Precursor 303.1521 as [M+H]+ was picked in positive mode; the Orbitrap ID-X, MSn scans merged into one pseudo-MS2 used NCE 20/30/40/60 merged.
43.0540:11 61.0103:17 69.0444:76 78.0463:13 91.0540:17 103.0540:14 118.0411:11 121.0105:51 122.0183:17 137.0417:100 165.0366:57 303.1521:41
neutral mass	302.1453
formula	C17H22N2OS
class	Benzenoids > Phenol ethers
name	Neticonazole
smiles	CCCCCOc1ccccc1C(=CSC)n1ccnc1
